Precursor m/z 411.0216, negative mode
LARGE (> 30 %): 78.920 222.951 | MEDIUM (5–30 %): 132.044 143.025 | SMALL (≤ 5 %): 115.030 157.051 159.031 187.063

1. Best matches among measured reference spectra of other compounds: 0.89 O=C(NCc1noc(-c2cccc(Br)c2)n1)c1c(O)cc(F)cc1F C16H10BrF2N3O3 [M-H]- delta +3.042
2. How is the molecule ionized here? [M-H]-
3. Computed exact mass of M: 412.0283
4. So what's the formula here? C17H13BrN6O2
5. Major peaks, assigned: 222.951 C8H4BrN2O-, 157.051 C8H5N4-, 143.025 C8H3N2O-, 78.920 Br-
6. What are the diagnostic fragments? 78.920 = bromide
7. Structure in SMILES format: O=C(CCn1cnc2ccc(Br)cc2c1=O)Nc1ccc2[nH]nnc2c1
8. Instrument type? Bruker timsTOF Pro 2
9. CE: 60 eV
10. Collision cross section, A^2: 192.1
